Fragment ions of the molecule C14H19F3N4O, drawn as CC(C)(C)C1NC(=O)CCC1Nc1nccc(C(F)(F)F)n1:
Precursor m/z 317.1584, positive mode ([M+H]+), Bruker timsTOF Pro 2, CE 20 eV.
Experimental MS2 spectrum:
Low abundance	244.070 [C10H9F3N3O+], 202.059 [C8H7F3N3+], 299.149 [C14H18F3N4+], 109.102 [C8H13+]
Less abundant	154.123 [C9H16NO+], 98.061 [C5H8NO+], 84.045 [C4H6NO+], 164.044 [C5H5F3N3+], 300.134 [C14H17F3N3O+]
Abundant	317.159 [C14H20F3N4O+], 230.054 [C9H7F3N3O+]
CCS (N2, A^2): 167.2
